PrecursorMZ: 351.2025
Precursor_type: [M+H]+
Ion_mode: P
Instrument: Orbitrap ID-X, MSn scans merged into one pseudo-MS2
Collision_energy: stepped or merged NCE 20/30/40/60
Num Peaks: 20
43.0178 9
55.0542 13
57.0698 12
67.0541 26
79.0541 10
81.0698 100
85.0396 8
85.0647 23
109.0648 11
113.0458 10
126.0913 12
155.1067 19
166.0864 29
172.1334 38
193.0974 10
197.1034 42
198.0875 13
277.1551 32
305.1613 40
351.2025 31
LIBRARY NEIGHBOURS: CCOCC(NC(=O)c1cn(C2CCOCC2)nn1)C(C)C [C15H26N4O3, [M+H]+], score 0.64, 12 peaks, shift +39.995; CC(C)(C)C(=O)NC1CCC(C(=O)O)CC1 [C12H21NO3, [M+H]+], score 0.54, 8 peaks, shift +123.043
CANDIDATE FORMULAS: C17H26N4O4 (-0.5 ppm), C18H27FN4S (+3.4 ppm), C17H29ClF2N2O (+4.5 ppm); 17 CHNOPSFCl formulas within 5 ppm
FORMULA: C17H26N4O4
DIAGNOSTIC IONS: 57.0698 = butyl cation
RDBE: 7
SMILES: CCOC(=O)C1CCC(NC(=O)c2cn(C3CCOCC3)nn2)CC1
